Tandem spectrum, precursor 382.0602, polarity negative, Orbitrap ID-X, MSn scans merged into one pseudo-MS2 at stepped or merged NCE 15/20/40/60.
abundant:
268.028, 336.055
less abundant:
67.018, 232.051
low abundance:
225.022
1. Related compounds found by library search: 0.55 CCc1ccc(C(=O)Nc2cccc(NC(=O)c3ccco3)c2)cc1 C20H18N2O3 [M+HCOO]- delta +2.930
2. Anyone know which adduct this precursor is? [M+HCOO]-
3. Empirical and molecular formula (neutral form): C18H12ClN3O2
4. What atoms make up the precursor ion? C19H13ClN3O4-
5. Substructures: amide; benzene ring; furan; imidazole; aryl chloride
6. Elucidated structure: O=C(Nc1ccc(Cl)c(-c2nc3ccccc3[nH]2)c1)c1ccco1
